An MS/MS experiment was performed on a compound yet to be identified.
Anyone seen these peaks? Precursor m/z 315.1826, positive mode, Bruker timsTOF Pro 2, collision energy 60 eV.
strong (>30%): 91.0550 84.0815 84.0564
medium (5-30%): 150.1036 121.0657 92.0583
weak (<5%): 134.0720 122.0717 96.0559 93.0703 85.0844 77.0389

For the [M+H]+ case the neutral comes to 315.1826 - 1.0073 = 314.1753 Da.
27 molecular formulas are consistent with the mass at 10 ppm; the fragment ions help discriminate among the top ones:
C14H23FN4O3 -0.3 ppm, 99%
C15H27N2O3P -1.9 ppm, 99%
C16H27ClN2O2 -2.5 ppm, 99%
C17H22N4O2 +3.3 ppm, 99%
C14H26N4O2S -7.4 ppm, 99%
Parsimony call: C17H22N4O2 (+3.3 ppm, RDBE 9) beats C14H23FN4O3, which covers the fragments equally but needs more heteroatom kinds.
Top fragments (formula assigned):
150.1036 C8H12N3+, loss of C9H11NO2
121.0657 C8H9O+, loss of C9H14N4O
91.0550 C7H7+, loss of C10H16N4O2; benzyl/tropylium
84.0815 C5H10N+, loss of C12H13N3O2; tetrahydropyridinium (piperidine type)
84.0564 C3H6N3+, loss of C14H17NO2
Candidate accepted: C(C(=O)N1CCCCC1c1n[nH]c(C)n1)c1ccccc1OC, C17H22N4O2.
